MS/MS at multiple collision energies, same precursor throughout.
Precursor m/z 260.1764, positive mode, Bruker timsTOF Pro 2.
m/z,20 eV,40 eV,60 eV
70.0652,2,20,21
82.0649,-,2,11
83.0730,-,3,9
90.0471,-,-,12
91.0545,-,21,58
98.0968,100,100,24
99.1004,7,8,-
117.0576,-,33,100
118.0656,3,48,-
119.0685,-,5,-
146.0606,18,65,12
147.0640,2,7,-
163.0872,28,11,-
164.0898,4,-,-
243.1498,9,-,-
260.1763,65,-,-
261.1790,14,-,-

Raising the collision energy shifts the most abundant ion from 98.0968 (C6H12N+) to 117.0576 (C8H7N+).
Adduct: [M+H]+
Formula: C15H21N3O
Smiles: c1cnc(C2CC2)c(C(=O)NC2CCCNC2C)c1
